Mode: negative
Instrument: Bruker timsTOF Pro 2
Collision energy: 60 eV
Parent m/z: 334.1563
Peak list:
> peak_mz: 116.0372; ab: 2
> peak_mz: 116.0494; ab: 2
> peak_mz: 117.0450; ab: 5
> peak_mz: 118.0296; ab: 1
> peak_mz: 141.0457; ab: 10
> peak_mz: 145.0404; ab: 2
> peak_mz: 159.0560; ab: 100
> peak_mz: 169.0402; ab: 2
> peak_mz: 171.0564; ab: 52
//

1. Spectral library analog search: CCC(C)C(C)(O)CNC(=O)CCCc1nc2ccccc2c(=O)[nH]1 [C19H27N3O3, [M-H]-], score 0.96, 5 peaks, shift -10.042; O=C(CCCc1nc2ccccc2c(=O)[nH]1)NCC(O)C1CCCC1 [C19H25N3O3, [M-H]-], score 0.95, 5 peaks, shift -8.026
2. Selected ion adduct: [M-H]-
3. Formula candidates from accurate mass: C20H21N3O2 (+0.6 ppm), C10H19F2N9O2 (+1.8 ppm), C17H22FN3O3 (-2.8 ppm), C12H25F4N3OS (-5.6 ppm), C9H23F2N5O6 (+5.8 ppm); 37 CHNOPSFCl formulas within 10 ppm
4. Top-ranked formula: C20H21N3O2
5. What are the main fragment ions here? 171.0564 C10H7N2O-, 159.0560 C9H7N2O-, 141.0457 C9H5N2-, 117.0450 C7H5N2-
6. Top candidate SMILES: Cc1ccccc1CNC(=O)CCCc1nc2ccccc2c(=O)[nH]1
